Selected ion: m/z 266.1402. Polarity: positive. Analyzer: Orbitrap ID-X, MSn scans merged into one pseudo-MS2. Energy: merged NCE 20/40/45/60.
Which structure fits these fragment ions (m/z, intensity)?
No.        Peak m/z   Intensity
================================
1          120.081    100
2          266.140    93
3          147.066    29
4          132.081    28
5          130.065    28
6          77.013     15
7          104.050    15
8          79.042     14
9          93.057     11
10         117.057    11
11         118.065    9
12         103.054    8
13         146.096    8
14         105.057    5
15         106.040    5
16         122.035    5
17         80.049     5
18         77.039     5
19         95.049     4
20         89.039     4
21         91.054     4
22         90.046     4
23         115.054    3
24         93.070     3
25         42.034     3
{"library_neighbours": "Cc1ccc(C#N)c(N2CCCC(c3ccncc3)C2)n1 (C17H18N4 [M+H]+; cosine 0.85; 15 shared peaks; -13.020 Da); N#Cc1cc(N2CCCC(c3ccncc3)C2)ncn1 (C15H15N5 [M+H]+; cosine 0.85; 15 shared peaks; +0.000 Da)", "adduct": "[M+H]+", "formula": "C15H15N5", "fragments": "147.066 C7H7N4+; 132.081 C9H10N+; 130.065 C9H8N+; 120.081 C8H10N+; 77.013 C4HN2+", "groups": "nitrile; pyridine; piperidine", "smiles": "N#Cc1cncc(N2CCCC(c3ccncc3)C2)n1"}
